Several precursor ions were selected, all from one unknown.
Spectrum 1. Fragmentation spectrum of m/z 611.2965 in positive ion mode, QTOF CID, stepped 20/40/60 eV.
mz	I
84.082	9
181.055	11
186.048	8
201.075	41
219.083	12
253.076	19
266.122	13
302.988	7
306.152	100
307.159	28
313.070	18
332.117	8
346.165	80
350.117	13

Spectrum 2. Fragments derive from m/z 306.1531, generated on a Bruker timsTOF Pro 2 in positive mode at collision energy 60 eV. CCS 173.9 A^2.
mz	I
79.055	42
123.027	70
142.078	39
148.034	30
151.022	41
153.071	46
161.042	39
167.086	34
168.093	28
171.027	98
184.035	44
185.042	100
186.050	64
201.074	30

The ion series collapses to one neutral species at 305.1446 from 611.2965 as [2M+H]+; 305.1458 from 306.1531 as [M+H]+.
FORMULA	C17H23NO2S
FRAGMENTS	from the [M+H]+ precursor, 186.050 C12H10S+; 185.042 C12H9S+; 184.035 C12H8S+; 171.027 C11H7S+; 123.027 C7H7S+
SMILES	Cc1ccc(SC2CCCC2)c(C(=O)N2CCC(O)C2)c1
